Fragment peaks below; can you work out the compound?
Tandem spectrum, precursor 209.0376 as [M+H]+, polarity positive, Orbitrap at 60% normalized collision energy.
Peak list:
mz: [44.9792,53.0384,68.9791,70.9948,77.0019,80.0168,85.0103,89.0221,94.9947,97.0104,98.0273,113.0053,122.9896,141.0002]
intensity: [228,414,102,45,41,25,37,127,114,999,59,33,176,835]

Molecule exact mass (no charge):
208.0306
What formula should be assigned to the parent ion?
C9H9N2O2S+
Write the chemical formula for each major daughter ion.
141.0002 C6H5O2S+; 122.9896 C6H3OS+; 113.0053 C5H5OS+; 97.0104 C5H5S+; 94.9947 C5H3S+; 85.0103 C4H5S+
The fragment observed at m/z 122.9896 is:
C6H3OS+
Which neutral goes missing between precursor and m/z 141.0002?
C3H4N2
Molecular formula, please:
C9H8N2O2S
Rings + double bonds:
7
Is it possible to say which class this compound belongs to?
Thiophenes / Thiophene carboxylic acids and derivatives
Detected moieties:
carboxylic acid, thiophene, pyrazole
What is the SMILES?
O=C(O)c1cc(Cn2cccn2)cs1
